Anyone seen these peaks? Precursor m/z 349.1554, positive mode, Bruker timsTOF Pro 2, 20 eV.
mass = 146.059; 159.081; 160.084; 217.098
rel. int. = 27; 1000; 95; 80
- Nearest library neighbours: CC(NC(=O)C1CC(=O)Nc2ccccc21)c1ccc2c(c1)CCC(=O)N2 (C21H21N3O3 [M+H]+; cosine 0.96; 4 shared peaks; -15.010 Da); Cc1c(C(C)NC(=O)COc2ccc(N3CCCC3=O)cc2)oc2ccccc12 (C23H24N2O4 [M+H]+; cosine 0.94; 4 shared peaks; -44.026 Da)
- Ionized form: [M+H]+
- Empirical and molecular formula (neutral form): C21H20N2O3
- Write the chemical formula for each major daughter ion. 217.098 C12H13N2O2+, 159.081 C11H11O+
- Any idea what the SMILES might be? Cc1c(C(C)NC(=O)C2CC(=O)Nc3ccccc32)oc2ccccc12
- Record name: N-[1-(3-methyl-1-benzofuran-2-yl)ethyl]-2-oxo-1,2,3,4-tetrahydroquinoline-4-carboxamide
